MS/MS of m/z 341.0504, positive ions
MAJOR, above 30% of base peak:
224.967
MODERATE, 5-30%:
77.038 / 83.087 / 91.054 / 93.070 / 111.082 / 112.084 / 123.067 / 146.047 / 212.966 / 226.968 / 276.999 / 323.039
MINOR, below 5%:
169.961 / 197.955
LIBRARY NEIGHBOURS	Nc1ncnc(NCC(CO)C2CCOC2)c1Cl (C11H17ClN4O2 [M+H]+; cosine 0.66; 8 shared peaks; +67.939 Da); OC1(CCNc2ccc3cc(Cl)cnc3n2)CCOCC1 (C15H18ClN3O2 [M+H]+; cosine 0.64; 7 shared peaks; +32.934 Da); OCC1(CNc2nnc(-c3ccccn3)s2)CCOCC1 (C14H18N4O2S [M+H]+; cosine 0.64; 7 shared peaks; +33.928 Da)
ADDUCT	[M+H]+
FORMULA	C14H17BrN2O3
DIAGNOSTIC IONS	77.038 = phenyl
SMILES	OC1(CCNc2nc3cc(Br)ccc3o2)CCCOC1
INSTRUMENT	Bruker timsTOF Pro 2
COLLISION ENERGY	40 eV
CCS	171.7
